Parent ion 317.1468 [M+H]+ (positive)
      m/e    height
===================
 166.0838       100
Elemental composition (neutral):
C15H19F3N2O2
Molecular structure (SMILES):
COc1ccccc1NC(=O)CN1CCC(C(F)(F)F)CC1
Title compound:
N-(2-methoxyphenyl)-2-[4-(trifluoromethyl)piperidin-1-yl]acetamide
MS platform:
Orbitrap ID-X
Collision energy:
NCE 60
